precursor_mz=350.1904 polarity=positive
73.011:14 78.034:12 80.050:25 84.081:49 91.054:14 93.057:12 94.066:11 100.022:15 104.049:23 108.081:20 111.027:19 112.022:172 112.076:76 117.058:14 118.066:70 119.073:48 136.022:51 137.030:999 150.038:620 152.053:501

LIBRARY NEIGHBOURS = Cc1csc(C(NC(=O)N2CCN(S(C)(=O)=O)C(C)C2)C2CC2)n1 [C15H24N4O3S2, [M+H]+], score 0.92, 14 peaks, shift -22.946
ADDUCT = [M+H]+
NEUTRAL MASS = 349.1824
FORMULA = C18H27N3O2S
FRAGMENTS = 152.053 C8H10NS+, 150.038 C8H8NS+, 137.030 C7H7NS+, 136.022 C7H6NS+, 118.066 C8H8N+, 112.076 C6H10NO+, 112.022 C5H6NS+, 84.081 C5H10N+
DIAGNOSTIC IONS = 84.081 = tetrahydropyridinium (piperidine type)
GROUPS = amide, piperidine, thiazole
SMILES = Cc1csc(C(NC(=O)C2CCN(C(=O)C(C)C)CC2)C2CC2)n1
INSTRUMENT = Bruker timsTOF Pro 2
COLLISION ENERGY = 60 eV
CCS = 178.9
